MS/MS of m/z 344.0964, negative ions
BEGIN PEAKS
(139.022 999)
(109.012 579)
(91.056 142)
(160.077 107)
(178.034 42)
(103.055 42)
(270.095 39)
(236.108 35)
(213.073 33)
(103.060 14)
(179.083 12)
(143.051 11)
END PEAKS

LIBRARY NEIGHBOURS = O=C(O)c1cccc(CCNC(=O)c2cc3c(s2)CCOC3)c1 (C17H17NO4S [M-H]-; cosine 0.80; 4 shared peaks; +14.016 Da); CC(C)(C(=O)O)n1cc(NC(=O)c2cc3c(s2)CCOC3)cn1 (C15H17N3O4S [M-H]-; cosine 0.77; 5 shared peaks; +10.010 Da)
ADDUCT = [M-H]-
FORMULA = C18H19NO4S
FRAGMENTS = 139.022 C7H7OS-; 109.012 C6H5S-; 91.056 C7H7-
RDBE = 10
SMILES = CN(C(=O)c1cc2c(s1)CCOC2)C(Cc1ccccc1)C(=O)O
INSTRUMENT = Bruker timsTOF Pro 2
COLLISION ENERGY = 40 eV
CCS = 184.2
